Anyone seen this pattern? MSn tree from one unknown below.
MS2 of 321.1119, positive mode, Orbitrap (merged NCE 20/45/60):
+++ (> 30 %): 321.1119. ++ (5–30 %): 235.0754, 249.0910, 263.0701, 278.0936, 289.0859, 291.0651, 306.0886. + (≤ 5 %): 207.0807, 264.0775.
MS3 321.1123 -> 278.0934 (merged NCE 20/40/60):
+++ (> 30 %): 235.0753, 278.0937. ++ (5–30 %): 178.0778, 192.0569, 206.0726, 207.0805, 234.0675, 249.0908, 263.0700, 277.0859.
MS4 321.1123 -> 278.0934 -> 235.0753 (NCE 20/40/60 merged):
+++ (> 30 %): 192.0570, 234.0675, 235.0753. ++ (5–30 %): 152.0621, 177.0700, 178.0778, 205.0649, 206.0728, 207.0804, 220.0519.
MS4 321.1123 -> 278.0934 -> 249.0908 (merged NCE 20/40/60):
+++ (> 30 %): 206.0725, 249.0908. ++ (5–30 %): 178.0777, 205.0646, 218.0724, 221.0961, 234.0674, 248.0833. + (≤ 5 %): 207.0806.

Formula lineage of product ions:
C20H17O4+ -(C2H3O)-> C18H14O3+ -(C2H3O)-> C16H11O2+
C20H17O4+ -(C2H3O)-> C18H14O3+ -(CHO)-> C17H13O2+
Adduct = [M+H-H2O]+
Formula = C20H18O5
Class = Benzofurans
Smiles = COc1ccc2oc(C(O)c3c(C)oc4ccc(OC)cc34)cc2c1
